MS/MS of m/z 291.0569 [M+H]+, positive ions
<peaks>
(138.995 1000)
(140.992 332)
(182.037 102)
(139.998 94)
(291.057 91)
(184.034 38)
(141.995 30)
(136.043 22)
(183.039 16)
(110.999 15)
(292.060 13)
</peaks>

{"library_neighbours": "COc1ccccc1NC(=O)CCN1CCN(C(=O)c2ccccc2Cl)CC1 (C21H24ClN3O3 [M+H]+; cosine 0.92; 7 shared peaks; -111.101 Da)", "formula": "C11H15ClN2O3S", "fragments": "182.037 C9H9ClNO+; 138.995 C7H4ClO+", "rdbe": "5", "groups": "amide; sulfonamide; benzene ring; aryl chloride", "smiles": "CCS(=O)(=O)NCCNC(=O)c1ccc(Cl)cc1", "instrument": "Bruker timsTOF Pro 2", "collision_energy": "20 eV", "ccs": "163.5"}
